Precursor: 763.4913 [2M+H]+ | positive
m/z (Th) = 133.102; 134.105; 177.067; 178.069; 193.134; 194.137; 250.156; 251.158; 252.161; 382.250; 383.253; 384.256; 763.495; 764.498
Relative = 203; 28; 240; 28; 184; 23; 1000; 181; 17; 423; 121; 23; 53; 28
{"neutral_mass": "381.2416", "formula": "C23H31N3O2", "smiles": "c1(NC(=O)CNC(C)c2cc(C)ccc2C)cccc(C(=O)N(CC)CC)c1", "instrument": "Bruker timsTOF Pro 2", "collision_energy": "20/40/60 eV combined", "ccs": "285.7"}
